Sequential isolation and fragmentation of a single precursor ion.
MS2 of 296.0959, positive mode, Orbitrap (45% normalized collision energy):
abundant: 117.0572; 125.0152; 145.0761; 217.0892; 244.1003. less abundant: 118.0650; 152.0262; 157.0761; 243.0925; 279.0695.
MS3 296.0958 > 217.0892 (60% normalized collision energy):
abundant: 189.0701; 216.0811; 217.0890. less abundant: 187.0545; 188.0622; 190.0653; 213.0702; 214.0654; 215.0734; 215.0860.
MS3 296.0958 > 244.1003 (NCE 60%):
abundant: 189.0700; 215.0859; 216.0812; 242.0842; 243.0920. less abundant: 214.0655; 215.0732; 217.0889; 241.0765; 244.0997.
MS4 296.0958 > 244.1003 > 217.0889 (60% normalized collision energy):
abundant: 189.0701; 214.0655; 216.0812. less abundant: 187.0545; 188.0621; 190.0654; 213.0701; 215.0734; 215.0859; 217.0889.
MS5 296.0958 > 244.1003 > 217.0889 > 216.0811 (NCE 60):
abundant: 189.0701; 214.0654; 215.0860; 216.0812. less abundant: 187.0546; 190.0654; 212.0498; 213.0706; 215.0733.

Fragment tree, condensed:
C17H15ClN3+ -(ClH3N)-> C17H12N2+ -(CHN)-> C16H11N+ -(H)-> C16H10N+
Adduct: [M+H-H2O]+
Formula: C17H16ClN3O
Smiles: NCC(O)(c1ccc(Cl)cc1)c1ccc(-c2cn[nH]c2)cc1
